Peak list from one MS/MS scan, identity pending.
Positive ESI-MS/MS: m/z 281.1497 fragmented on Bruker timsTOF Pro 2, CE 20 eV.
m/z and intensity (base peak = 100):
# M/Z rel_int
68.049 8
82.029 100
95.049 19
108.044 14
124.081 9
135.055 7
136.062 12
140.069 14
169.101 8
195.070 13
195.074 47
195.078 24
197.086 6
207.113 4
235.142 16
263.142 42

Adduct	[M+H]+
Fragments	263.142 C14H19N2O3+; 140.069 C7H10NO2+; 108.044 C6H6NO+; 95.049 C6H7O+; 82.029 C4H4NO+
Formula	C14H20N2O4
Rdbe	6
Groups	amide, alcohol, methoxy
Smiles	COCc1cc(C2CN(C(=O)C(C)(O)C3CC3)C2)no1
